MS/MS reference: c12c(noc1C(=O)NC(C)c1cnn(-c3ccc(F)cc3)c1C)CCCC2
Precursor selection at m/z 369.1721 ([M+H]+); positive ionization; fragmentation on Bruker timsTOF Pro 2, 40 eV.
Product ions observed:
- 30-100%: 203.099 [C12H12FN2+]
- 5-30%: 136.056
- 0-5%: 122.061 [C7H8NO+], 150.055 [C8H8NO2+], 162.072, 176.088, 177.083 [C10H10FN2+]
CCS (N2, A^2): 197.1
